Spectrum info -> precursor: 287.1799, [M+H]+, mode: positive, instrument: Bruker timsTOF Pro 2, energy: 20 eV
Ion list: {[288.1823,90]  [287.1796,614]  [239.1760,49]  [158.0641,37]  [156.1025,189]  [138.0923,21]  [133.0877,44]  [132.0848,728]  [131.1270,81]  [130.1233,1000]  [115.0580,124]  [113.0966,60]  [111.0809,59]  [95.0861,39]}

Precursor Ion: C14H27N2O2S+
Formula: C14H26N2O2S
Rdbe: 3
Groups: urea; thioether
Smiles: C(=O)(NCCC1CCCCO1)NC1CCC(SC)C1
